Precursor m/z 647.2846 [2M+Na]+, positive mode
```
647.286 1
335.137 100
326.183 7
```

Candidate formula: C18H20N2O3
Fragment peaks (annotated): 335.137 C18H20N2NaO3+
rdbe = 10
MS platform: Bruker timsTOF Pro 2
Energy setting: 20 eV
CCS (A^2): 247.4
